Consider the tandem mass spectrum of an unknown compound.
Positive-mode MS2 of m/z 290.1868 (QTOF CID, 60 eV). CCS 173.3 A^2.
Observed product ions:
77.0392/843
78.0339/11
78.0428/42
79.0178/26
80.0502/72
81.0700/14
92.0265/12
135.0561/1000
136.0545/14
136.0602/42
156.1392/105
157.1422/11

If [M+H]+ is correct, the neutral compound is 290.1868 - 1.0073 = 289.1795 Da.
Candidate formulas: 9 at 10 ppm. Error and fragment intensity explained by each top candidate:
C9H23N9S -0.7 ppm, 91%
C16H23N3O2 +1.7 ppm, 97%
C13H24FN3O3 -2.2 ppm, 95%
C14H28NO3P -4.0 ppm, 55%
Rather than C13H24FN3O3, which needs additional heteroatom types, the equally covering C16H23N3O2 is selected (+1.7 ppm, RDBE 7).
Annotated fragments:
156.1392 C9H18NO+, loss of C7H6N2O
135.0561 C7H7N2O+, loss of C9H17NO
80.0502 C5H6N+, loss of C11H18N2O2
77.0392 C6H5+, loss of C10H19N3O2
Cleavage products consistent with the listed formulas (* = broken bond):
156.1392 *N1CCC2(CCOCC2)CC1
135.0561 *C(=O)c1cc(C2CC2)[nH]n1
Taken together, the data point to O=C(c1cc(C2CC2)[nH]n1)N1CCC2(CCOCC2)CC1 (C16H23N3O2).
